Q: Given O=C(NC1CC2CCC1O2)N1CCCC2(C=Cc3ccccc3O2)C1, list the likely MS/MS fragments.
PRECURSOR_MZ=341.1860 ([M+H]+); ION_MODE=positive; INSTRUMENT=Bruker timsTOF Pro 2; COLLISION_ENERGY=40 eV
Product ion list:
TALL, above 30% of base peak: 200.107 [C13H14NO+], 202.123 [C13H16NO+], 228.102 [C14H14NO2+]
MEDIUM, 5-30%: 109.089 [C7H11N+], 131.050 [C9H7O+], 157.065 [C11H9O+], 172.076 [C11H10NO+], 173.097 [C12H13O+], 185.097 [C13H13O+]
SHORT, below 5%: 145.065 [C10H9O+], 172.113 [C12H14N+], 210.092 [C14H12NO+]
Collision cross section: 176.1
